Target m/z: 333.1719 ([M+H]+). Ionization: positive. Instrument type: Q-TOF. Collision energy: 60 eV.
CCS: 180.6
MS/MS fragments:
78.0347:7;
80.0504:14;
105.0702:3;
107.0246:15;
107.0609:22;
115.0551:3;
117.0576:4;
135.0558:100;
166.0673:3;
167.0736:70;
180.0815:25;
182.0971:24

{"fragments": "182.0971 C13H12N+; 180.0815 C13H10N+; 135.0558 C7H7N2O+", "formula": "C20H20N4O", "smiles": "O=C(NC(Cc1ccccc1)c1ccccn1)c1cn2c(n1)CCC2", "name": "N-[2-phenyl-1-(pyridin-2-yl)ethyl]-5H,6H,7H-pyrrolo[1,2-a]imidazole-2-carboxamide"}
